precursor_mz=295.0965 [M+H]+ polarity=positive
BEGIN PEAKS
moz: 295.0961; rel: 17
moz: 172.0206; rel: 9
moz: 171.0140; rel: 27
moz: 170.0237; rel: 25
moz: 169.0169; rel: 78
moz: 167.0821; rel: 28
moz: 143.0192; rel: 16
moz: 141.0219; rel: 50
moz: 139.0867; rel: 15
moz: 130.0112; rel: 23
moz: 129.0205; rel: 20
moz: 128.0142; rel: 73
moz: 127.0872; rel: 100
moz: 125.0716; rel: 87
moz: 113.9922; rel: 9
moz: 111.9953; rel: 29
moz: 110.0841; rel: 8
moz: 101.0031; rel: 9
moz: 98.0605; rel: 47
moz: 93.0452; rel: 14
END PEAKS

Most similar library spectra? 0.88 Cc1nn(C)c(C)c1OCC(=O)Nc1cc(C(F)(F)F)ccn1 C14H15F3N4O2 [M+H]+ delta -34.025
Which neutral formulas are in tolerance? C8H18ClF3N4S (-0.2 ppm), C13H15ClN4O2 (+3.0 ppm), C12H16F2O6 (-7.7 ppm), C16H13F3O2 (+8.4 ppm); 47 CHNOPSFCl formulas within 10 ppm
From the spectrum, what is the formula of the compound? C13H15ClN4O2
Formula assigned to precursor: C13H16ClN4O2+
Fragmentation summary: 169.0169 C7H6ClN2O+; 167.0821 C8H11N2O2+; 141.0219 C6H6ClN2+; 139.0867 C7H11N2O+; 127.0872 C6H11N2O+; 125.0716 C6H9N2O+; 111.9953 C5H3ClN+; 93.0452 C5H5N2+
Groups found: amide; pyridine; pyrazole; aryl chloride
Molecular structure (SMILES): Cc1nn(C)c(C)c1OCC(=O)Nc1ncccc1Cl
Which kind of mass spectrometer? Bruker timsTOF Pro 2
Collision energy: 20/40/60 eV combined
CCS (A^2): 168.6
